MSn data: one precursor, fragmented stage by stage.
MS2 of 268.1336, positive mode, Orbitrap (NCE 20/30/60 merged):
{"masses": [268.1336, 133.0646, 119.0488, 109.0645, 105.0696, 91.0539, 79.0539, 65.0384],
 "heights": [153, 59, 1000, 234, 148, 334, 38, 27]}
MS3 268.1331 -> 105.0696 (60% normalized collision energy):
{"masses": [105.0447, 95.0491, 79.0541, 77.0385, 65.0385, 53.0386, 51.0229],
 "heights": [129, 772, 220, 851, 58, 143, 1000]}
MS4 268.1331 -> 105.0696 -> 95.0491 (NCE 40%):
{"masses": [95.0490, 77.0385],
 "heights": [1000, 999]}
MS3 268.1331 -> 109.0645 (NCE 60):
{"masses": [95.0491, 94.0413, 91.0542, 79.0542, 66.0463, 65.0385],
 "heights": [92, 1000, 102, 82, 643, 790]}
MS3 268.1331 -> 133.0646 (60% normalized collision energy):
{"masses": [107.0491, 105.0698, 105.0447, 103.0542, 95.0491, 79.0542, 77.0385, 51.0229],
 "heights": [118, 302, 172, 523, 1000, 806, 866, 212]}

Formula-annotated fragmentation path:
C17H18NO2+ -(C9H9NO2)-> C8H9+
C17H18NO2+ -(C10H9NO)-> C7H9O+
C17H18NO2+ -(C8H9NO)-> C9H9O+
Which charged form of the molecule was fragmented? [M+H]+. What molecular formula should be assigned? C17H17NO2. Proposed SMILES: Cc1cccc(C(=O)NC2COc3ccccc3C2)c1.
